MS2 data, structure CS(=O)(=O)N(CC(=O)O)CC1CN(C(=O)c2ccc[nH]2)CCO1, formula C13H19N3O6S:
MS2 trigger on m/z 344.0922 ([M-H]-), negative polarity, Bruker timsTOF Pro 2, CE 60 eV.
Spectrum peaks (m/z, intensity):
ms2 <- data.frame(mz = c(63.9614, 66.0339, 74.0234, 78.9849, 84.0445, 92.9883, 108.0116, 110.0240, 123.0557, 135.0562, 153.0682, 173.0928),
  intensity = c(26, 27, 16, 100, 10, 10, 31, 46, 15, 22, 11, 55),
  label = c("O2S-", "C4H4N-", "C2H4NO2-", "CH3O2S-", "C4H6NO-", "CH3NO2S-", "C2H6NO2S-", "C5H4NO2-", "C6H7N2O-", "C7H7N2O-", "C7H9N2O2-", "C7H13N2O3-"))
